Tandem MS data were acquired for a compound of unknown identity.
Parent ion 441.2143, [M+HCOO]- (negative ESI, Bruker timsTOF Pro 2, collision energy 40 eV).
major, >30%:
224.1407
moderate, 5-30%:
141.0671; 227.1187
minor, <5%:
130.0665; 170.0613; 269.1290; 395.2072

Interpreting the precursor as [M+HCOO]- gives M = 441.2143 - 44.9982, i.e. 396.2161 Da.
For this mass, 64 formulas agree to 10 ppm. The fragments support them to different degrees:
C22H28N4O3 -0.1 ppm, 100%
C20H30F2N4S +0.4 ppm, 100%
C15H28N10OS -1.8 ppm, 100%
Fragment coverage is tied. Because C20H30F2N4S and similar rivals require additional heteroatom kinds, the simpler C22H28N4O3 is chosen (-0.1 ppm; RDBE 11).
Fragments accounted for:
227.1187 C14H15N2O-, loss of C9H14N2O4
224.1407 C11H18N3O2-, loss of C12H11NO3
170.0613 C11H8NO-, loss of C12H21N3O4
141.0671 C6H9N2O2-, loss of C17H20N2O3
The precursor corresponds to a C22H28N4O3 species with structure Cc1cn(CC(=O)N(CCNC(=O)C2CCC(=O)N2C)C2CC2)c2ccccc12.
